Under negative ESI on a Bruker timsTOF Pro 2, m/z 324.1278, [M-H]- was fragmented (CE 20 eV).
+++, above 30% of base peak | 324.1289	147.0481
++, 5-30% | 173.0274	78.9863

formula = C16H23NO4S
smiles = CCOCc1cccc(NC(=O)CS(=O)(=O)C2CCCC2)c1
